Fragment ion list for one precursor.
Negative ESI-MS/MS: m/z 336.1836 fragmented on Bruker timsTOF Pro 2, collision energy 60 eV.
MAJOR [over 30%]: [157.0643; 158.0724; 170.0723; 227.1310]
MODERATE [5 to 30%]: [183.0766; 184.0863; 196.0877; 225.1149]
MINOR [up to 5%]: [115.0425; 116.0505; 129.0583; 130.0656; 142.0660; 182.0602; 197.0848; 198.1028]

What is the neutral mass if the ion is [M-H]-? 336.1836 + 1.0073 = 337.1909 Da.
For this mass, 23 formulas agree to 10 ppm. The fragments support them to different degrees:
C16H24FN5O2 -1.6 ppm, 96%
C19H23N5O +1.8 ppm, 96%
C17H28N3O2P -3.1 ppm, 92%
C16H27N5OS -8.2 ppm, 89%
C19H28FNOS +9.8 ppm, 92%
Candidate C19H23N5O preferred (+1.8 ppm, RDBE 11); candidates such as C16H24FN5O2 achieve the same coverage only with more heteroatom kinds.
Product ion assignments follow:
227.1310 C13H15N4-, loss of C6H7NO
225.1149 C13H13N4-, loss of C6H9NO
196.0877 C12H10N3-, loss of C7H12N2O
184.0863 C11H10N3-, loss of C8H12N2O
170.0723 C10H8N3-, loss of C9H14N2O
158.0724 C9H8N3-, loss of C10H14N2O
Taken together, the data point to 1-[(3,5-dimethyl-1,2-oxazol-4-yl)methyl]-3-(5-phenyl-1H-1,2,4-triazol-3-yl)piperidine (C19H23N5O; c1(C2CCCN(Cc3c(C)noc3C)C2)n[nH]c(-c2ccccc2)n1).
